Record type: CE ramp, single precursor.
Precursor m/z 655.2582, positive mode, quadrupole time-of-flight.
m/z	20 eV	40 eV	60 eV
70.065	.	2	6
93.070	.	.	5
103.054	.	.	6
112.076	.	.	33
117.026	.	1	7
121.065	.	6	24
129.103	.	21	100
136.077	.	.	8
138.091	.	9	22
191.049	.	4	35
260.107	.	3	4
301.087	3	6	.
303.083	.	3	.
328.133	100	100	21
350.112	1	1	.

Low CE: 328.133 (C14H22N3O4S+) most intense. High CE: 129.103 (C6H13N2O+) most intense.
Adduct	[2M+H]+
Formula	C14H21N3O4S
Smiles	CN1CC(NS(=O)(=O)N2CCCC2c2ccco2)CCC1=O
